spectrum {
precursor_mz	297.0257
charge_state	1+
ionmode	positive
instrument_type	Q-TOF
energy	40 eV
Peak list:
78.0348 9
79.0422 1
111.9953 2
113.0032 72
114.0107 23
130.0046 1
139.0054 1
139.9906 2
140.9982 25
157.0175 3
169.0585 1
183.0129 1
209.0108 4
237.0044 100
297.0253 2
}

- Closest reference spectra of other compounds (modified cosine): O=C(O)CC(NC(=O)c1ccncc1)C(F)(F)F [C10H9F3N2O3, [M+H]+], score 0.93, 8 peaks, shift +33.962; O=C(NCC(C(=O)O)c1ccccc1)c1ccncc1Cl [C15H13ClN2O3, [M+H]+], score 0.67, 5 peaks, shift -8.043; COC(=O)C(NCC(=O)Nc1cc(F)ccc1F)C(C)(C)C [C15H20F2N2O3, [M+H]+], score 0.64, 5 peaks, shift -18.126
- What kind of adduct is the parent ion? [M+H]+
- Molecular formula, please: C10H8ClF3N2O3
- Which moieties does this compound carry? carboxylic acid; amide; pyridine; trifluoromethyl; aryl chloride
- 2D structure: O=C(O)CC(NC(=O)c1ccncc1Cl)C(F)(F)F
- Name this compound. 3-[(3-chloropyridin-4-yl)formamido]-4,4,4-trifluorobutanoic acid
